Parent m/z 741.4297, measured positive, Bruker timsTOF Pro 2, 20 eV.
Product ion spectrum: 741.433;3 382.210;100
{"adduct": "[2M+Na]+", "neutral_mass": "359.2209", "formula": "C20H29N3O3", "fragments": "382.210 C20H29N3NaO3+"}
